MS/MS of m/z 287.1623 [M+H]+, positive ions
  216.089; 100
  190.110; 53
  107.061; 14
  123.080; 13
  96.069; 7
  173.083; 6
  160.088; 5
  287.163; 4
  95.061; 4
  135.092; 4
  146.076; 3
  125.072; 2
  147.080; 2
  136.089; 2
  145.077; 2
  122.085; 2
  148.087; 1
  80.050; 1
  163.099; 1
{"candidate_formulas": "C14H18N6O (+2.8 ppm), C19H20F2 (+6.0 ppm), C13H22N2O5 (+7.5 ppm); 20 CHNOPSFCl formulas within 10 ppm", "formula": "C14H18N6O", "fragments": "216.089 C10H10N5O+, 190.110 C9H12N5+, 173.083 C9H9N4+, 107.061 C6H7N2+, 96.069 C5H8N2+, 95.061 C5H7N2+", "groups": "urea; pyrazole; pyrimidine", "smiles": "Cc1cc(C)nc(-n2nccc2NC(=O)NC2CC2C)n1", "instrument": "Bruker timsTOF Pro 2", "collision_energy": "20/40/60 eV combined", "ccs": "167.3"}
